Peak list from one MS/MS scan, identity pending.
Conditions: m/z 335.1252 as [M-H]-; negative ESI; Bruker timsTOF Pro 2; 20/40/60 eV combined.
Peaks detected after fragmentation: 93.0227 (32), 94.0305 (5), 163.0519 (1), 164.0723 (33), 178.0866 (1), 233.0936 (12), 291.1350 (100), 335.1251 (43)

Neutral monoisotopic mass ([M-H]-): 335.1252 + 1.0073 = 336.1325 Da
Of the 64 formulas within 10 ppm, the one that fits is C16H20N2O6 (+1.0 ppm, RDBE 8).
The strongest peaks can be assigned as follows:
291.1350 C15H19N2O4-, loss of carbon dioxide (CO2)
233.0936 C12H13N2O3-, loss of C4H6O3
164.0723 C9H10NO2-, loss of C7H9NO4
94.0305 C5H4NO-, loss of C11H15NO5
93.0227 C5H3NO-, loss of C11H16NO5
These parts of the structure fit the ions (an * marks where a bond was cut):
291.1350 *CC1COCCN1C(=O)c1ccnc(OC2CCOC2)c1
164.0723 *c1ccnc(OC2CCOC2)c1
94.0305 *Oc1cc(*)ccn1
93.0227 *Oc1cc(*)ccn1
Everything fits O=C(O)CC1COCCN1C(=O)c1ccnc(OC2CCOC2)c1, a C16H20N2O6 molecule.
